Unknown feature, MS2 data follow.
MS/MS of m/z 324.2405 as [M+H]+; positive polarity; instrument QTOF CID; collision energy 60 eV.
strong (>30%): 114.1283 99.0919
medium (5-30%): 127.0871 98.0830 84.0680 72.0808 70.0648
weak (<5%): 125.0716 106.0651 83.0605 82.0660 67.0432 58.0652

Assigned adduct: [M+H]+. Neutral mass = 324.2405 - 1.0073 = 323.2332 Da.
Taking C16H29N5O2 from the 9 candidates at 10 ppm (+3.4 ppm error, RDBE 5).
Main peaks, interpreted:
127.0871 C6H11N2O+, loss of C10H19N3O
114.1283 C7H16N+, loss of C9H14N4O2
99.0919 C5H11N2+, loss of C11H19N3O2
98.0830 C5H10N2+, loss of C11H20N3O2
84.0680 C4H8N2+, loss of C12H22N3O2
83.0605 C4H7N2+, loss of C12H23N3O2
72.0808 C4H10N+, loss of C12H20N4O2
70.0648 C4H8N+, loss of C12H22N4O2
Fragment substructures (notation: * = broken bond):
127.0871 *CN1CCN(C(*)=O)CC1
114.1283 *C(CC(C)(C)C)NC
99.0919 *CN1CCN(*)CC1
98.0830 *CN1CCN(*)CC1
Assigned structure CNC(CC(C)(C)C)C(=O)N1CCN(Cc2nc(C)no2)CC1; molecular formula C16H29N5O2.
